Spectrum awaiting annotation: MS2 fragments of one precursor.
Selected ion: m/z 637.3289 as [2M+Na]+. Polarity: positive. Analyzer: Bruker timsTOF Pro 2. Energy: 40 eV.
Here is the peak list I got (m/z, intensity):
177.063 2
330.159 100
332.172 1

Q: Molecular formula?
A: C16H22FN3O2
Q: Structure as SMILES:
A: Cc1ccc(C(C)NC(=O)NCC(=O)NCC2CC2)cc1F
